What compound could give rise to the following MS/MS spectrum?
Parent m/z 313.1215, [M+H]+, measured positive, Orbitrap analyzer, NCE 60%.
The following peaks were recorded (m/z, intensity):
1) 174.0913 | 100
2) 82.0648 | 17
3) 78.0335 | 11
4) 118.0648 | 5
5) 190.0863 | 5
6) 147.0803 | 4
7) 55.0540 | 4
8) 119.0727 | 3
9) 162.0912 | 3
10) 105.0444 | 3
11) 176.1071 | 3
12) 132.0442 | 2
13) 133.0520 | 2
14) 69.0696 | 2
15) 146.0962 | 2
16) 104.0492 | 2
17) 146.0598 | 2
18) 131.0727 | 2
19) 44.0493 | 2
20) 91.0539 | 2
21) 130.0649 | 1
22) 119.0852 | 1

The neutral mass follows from [M+H]+ as 313.1215 - 1.0073 = 312.1142 Da.
Within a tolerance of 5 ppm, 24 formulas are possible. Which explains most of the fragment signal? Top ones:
C14H20N2O4S -0.5 ppm, 100%
C12H14F2N6O2 -1.3 ppm, 100%
C13H18FN4O2P -2.9 ppm, 100%
C14H18ClFN4O -3.5 ppm, 100%
Explained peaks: C14H20N2O4S ties C12H14F2N6O2. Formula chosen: C14H20N2O4S (-0.5 ppm, RDBE 6).
Main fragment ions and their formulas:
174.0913 C11H12NO+, loss of C3H9NO3S
162.0912 C10H12NO+, loss of C4H9NO3S
119.0727 C8H9N+, loss of C6H12NO4S
118.0648 C8H8N+, loss of C6H13NO4S
82.0648 C5H8N+, loss of C9H13NO4S
78.0335 C5H4N+, loss of C9H17NO4S
55.0540 C4H7+, loss of C10H14N2O4S
Proposed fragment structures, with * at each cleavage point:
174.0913 *c1ccc(N2CCCCC2=O)cc1
55.0540 *CCCC*
Output: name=N-(2-methoxyethyl)-4-(2-oxo-1-piperidinyl)benzenesulfonamide; formula=C14H20N2O4S; smiles=COCCNS(=O)(=O)c1ccc(N2CCCCC2=O)cc1
